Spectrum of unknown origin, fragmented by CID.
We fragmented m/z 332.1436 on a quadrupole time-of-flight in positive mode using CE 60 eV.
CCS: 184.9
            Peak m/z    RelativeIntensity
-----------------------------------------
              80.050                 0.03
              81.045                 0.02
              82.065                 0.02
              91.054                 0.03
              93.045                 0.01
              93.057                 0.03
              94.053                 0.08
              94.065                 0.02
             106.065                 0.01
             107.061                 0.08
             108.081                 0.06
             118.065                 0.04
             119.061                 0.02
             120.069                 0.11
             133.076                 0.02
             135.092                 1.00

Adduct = [M+H]+
Diagnostic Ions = 91.054 = benzyl/tropylium
Formula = C17H21N3O2S
Rdbe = 9
Smiles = O=S(=O)(NCc1cn2c(n1)CCCC2)c1ccc2c(c1)CCC2
Name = N-({5H,6H,7H,8H-imidazo[1,2-a]pyridin-2-yl}methyl)-2,3-dihydro-1H-indene-5-sulfonamide
